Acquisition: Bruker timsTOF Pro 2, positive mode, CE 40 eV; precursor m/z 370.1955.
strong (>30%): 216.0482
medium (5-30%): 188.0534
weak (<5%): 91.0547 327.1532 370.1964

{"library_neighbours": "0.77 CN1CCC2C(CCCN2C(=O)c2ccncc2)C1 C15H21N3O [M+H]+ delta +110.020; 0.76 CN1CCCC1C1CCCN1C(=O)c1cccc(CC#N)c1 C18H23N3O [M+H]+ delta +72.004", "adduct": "[M+H]+", "formula": "C21H27N3OS", "groups": "amide; tertiary amine; benzene ring; piperidine; pyrrolidine; thiazole", "smiles": "C1CCC2(CCN(C(=O)c3sc(Cc4ccccc4)nc3C)CC2)N1C"}
